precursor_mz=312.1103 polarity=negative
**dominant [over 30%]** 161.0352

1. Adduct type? [M-H]-
2. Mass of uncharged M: 313.1175
3. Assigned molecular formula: C15H15N5O3
4. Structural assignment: N(C(=O)CCn1c(=O)[nH]c(=O)c2ccccc21)c1cc(C)n[nH]1
5. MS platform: Bruker timsTOF Pro 2
6. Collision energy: 40 eV
7. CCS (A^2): 177.4
